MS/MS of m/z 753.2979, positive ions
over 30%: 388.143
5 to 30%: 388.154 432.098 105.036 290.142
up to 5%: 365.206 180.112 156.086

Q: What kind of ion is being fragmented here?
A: [2M+Na]+
Q: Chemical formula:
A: C21H20FN3O2
Q: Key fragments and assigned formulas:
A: 388.143 C21H20FN3NaO2+
Q: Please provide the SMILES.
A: NC(=O)C1(c2ccccc2)CCN(C(=O)c2cc3cc(F)ccc3[nH]2)CC1
Q: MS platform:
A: Bruker timsTOF Pro 2
Q: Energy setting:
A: 60 eV
Q: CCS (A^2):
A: 277.0
